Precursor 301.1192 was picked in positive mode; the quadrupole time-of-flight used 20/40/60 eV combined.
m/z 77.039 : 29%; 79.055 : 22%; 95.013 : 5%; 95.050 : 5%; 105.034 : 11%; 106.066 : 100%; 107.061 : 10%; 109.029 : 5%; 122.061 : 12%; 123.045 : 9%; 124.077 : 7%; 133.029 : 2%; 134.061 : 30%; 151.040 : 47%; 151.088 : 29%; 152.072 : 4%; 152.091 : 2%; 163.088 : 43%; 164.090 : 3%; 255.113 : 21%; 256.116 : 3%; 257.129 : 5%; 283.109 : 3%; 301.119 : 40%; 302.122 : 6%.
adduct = [M+H]+
formula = C16H16N2O4
neutral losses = CH2O2 (formic acid (or H2O + CO)) to 255.113
smiles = Cc1cnc(C(=O)N2CCc3occc3C2C(=O)O)cc1C
